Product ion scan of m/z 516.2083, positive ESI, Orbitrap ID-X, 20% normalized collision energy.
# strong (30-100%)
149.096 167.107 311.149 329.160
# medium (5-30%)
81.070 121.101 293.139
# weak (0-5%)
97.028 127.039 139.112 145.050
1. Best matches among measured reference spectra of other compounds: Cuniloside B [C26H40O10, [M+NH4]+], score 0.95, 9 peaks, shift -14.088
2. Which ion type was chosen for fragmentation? [M+NH4]+
3. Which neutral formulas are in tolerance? C14H32F2N6O7S2 (+0.6 ppm), C24H35Cl2F3OS (+1.4 ppm), C23H30O12 (+1.5 ppm), C21H32F2O9S (+1.9 ppm), C33H26N2OS (-4.2 ppm); 194 CHNOPSFCl formulas within 5 ppm
4. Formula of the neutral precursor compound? C23H30O12
5. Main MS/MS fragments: 329.160 C16H25O7+, 311.149 C16H23O6+, 167.107 C10H15O2+
6. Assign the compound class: Saccharolipids
7. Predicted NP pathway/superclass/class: Shikimates and Phenylpropanoids / Phenolic acids (C6-C1) / Gallotannins
8. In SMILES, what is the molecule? CC(C)(O)C1CC=C(C(=O)OCC2OC(Oc3c(O)cc(C(=O)O)cc3O)C(O)C(O)C2O)CC1
9. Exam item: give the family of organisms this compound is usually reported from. Myrtaceae
